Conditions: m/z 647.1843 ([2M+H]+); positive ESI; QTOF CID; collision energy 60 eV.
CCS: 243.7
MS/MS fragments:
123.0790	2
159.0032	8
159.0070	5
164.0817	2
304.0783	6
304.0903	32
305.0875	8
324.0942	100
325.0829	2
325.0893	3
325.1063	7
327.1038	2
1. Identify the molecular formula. C15H12F3N3O2
2. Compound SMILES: Cn1nc2c(cc1=O)CN(C(=O)c1c(F)ccc(F)c1F)CC2
